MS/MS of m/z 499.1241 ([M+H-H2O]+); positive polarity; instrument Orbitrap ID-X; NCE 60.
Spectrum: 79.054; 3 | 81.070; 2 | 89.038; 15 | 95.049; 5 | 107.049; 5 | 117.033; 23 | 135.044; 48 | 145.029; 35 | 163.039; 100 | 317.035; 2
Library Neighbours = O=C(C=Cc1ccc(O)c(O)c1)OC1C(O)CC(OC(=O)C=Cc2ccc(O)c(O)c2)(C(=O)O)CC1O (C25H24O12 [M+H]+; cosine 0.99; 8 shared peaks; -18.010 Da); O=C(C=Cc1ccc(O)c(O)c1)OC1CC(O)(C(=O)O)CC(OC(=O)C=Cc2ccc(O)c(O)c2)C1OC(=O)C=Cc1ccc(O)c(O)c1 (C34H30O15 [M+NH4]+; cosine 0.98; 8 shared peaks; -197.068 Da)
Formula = C25H24O12
Fragments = 163.039 C9H7O3+, 145.029 C9H5O2+, 135.044 C8H7O2+
Diagnostic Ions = 163.039 = caffeoyl acylium
Class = Organic oxygen compounds > Organooxygen compounds > Alcohols and polyols
Np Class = Shikimates and Phenylpropanoids > Phenylpropanoids (C6-C3) > Cinnamic acids and derivatives
Smiles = O=C(C=Cc1ccc(O)c(O)c1)OC1CC(O)(C(=O)O)CC(OC(=O)C=Cc2ccc(O)c(O)c2)C1O
Name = Dicaffeoylquinic acid
Main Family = Asteraceae
